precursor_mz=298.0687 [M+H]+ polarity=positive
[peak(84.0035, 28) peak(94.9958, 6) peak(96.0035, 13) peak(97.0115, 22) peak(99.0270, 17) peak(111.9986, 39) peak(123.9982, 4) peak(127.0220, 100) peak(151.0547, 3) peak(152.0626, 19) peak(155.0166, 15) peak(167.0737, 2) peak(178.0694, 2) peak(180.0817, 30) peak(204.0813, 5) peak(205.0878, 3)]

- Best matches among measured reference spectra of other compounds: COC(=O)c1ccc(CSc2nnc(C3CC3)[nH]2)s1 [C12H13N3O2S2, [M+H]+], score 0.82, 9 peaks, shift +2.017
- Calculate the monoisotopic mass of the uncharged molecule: 297.0606
- Chemical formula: C12H15N3O2S2
- Assign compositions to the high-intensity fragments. 155.0166 C7H7O2S+, 127.0220 C6H7OS+, 99.0270 C5H7S+, 97.0115 C5H5S+, 96.0035 C5H4S+, 94.9958 C5H3S+, 84.0035 C4H4S+
- Degree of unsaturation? 7
- Structure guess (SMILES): CCCc1nnc(SCc2ccc(C(=O)OC)s2)[nH]1
- Instrument: Bruker timsTOF Pro 2
- Collision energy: 60 eV
- CCS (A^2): 164.2
